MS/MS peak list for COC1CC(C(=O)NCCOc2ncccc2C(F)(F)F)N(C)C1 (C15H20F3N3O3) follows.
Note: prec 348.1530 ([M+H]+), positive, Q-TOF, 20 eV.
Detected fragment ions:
114.092 = 100 C6H12NO+; 348.153 = 56 C15H21F3N3O3+; 185.129 = 47 C9H17N2O2+; 82.066 = 9 C5H8N+
